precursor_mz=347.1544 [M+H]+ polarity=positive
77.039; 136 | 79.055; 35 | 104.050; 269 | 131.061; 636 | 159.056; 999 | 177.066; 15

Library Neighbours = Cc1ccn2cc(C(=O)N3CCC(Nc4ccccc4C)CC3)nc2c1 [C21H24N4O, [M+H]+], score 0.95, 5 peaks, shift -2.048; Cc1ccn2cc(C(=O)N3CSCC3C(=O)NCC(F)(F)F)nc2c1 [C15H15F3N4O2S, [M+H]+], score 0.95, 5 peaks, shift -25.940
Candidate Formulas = C14H23FN4O3S (-1.1 ppm), C17H22N4O2S (+2.2 ppm), C14H26N4O2S2 (-7.5 ppm), C13H26Cl2F2N4 (-9.1 ppm), C15H21F3N4S (+9.3 ppm); 68 CHNOPSFCl formulas within 10 ppm
Formula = C17H22N4O2S
Smiles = CCC(C)NC(=O)C1CSCN1C(=O)c1cn2ccc(C)cc2n1
Instrument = Bruker timsTOF Pro 2
Collision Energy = 60 eV
Ccs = 183.0
